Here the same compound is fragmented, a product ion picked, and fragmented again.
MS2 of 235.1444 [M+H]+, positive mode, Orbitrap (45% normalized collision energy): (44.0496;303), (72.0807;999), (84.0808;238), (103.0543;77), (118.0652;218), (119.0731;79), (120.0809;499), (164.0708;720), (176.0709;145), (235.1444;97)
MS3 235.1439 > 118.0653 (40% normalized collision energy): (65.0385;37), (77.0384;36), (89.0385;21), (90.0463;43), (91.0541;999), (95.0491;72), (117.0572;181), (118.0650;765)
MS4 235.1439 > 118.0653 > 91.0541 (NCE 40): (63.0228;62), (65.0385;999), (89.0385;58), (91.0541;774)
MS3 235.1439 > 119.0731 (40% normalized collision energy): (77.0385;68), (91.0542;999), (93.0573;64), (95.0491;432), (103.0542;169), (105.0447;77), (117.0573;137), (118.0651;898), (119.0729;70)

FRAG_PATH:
C13H19N2O2+ -(C5H11NO2)-> C8H8N+ -(CHN)-> C7H7+
C13H19N2O2+ -(C5H10NO2)-> C8H9N+
Q: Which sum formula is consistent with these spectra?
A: C13H18N2O2
Q: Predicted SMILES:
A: CCN1CCN(c2ccc(C(=O)O)cc2)CC1
Q: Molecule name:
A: 4-(4-ETHYLPIPERAZIN-1-YL)BENZOIC ACID
